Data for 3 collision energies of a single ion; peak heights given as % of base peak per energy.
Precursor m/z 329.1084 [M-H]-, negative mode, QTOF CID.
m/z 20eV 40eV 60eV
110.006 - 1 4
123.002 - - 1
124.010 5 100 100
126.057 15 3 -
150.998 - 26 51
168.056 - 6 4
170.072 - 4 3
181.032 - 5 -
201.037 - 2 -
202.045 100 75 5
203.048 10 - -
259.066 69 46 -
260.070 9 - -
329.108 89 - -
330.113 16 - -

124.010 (C5H4N2S-) becomes the base peak at high energy, while 202.045 (C10H8N3S-) holds that role at low energy.
Composition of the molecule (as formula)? C16H18N4O2S. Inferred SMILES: c1cccnc1Sc1cc(NC(=O)CNC(=O)CCC)ccn1. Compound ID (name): N-({[2-(pyridin-2-ylsulfanyl)pyridin-4-yl]carbamoyl}methyl)butanamide.
